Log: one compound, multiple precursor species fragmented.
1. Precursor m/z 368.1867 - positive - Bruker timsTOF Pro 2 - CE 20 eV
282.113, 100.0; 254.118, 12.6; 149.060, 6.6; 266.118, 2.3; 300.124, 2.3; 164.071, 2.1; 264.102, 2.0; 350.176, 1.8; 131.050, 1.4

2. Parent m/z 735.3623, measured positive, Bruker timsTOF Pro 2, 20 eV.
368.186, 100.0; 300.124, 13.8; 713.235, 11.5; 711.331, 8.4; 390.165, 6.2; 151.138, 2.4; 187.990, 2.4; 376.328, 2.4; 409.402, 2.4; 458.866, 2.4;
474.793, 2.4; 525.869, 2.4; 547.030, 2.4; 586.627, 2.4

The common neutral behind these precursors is 367.1794 from 368.1867 as [M+H]+, 367.1775 from 735.3623 as [2M+H]+.
- Which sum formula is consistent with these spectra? C22H25NO4
- Identify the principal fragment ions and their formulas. from the [M+H]+ precursor, 282.113 C17H16NO3+, 254.118 C16H16NO2+, 149.060 C9H9O2+
- Connectivity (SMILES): O=C(O)c1cccc(CCNC(=O)C(OC2CCCC2)c2ccccc2)c1
